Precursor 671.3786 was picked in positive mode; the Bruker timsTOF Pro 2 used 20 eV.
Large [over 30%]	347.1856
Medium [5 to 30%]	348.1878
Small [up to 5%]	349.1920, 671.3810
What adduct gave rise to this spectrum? [2M+Na]+. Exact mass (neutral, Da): 324.1950. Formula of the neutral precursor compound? C19H24N4O.
